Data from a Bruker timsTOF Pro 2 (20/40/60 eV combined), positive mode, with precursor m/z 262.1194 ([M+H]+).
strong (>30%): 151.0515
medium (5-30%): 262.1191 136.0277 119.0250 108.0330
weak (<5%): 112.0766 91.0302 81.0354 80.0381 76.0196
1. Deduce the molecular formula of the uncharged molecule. C13H15N3O3
2. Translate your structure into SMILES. COc1ccc(NC(=O)N(C)Cc2ccco2)cn1
3. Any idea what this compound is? 3-[(furan-2-yl)methyl]-1-(6-methoxypyridin-3-yl)-3-methylurea
